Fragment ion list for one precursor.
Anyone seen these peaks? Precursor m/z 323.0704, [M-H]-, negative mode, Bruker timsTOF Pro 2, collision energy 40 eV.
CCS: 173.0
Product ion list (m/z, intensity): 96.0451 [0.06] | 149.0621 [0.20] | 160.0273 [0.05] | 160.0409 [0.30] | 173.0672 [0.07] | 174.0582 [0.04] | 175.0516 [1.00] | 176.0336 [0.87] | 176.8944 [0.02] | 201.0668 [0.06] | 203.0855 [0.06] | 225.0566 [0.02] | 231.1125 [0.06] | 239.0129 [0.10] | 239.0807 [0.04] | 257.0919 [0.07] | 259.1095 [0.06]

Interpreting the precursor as [M-H]- gives M = 323.0704 + 1.0073, i.e. 324.0777 Da.
Even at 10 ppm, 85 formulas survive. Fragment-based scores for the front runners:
C16H13N4O2P +0.2 ppm, 91%
C14H16N2O5S -1.0 ppm, 99%
C12H10F2N6O3 -1.8 ppm, 93%
C9H16F4N2O4S +3.0 ppm, 93%
C13H14FN4O3P -3.3 ppm, 93%
Given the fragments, C14H16N2O5S is the most plausible formula (-1.0 ppm; RDBE 8).
Going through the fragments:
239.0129 C9H7N2O4S-, loss of C5H8O
160.0409 C9H6NO2-, loss of C5H9NO3S
Product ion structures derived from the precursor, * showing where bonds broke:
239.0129 *NS(=O)(=O)c1ccc2c(c1)C(=O)N(C)C2=O
160.0409 *c1ccc2c(c1)C(=O)N(C)C2=O
Final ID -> CN1C(=O)c2ccc(S(=O)(=O)NC3CCCC3O)cc2C1=O | C14H16N2O5S
